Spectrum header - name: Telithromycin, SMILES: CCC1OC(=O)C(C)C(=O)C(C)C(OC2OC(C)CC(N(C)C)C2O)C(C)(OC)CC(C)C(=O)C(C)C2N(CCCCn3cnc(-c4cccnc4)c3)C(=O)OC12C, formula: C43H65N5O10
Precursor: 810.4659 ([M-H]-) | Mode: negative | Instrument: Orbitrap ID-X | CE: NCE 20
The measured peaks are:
{"ms2": [[85.0290,12],[140.0846,12],[155.1079,29],[259.1207,15],[291.1976,12],[297.1711,14],[349.2392,19],[355.2148,11],[635.3480,100],[810.4714,39]]}
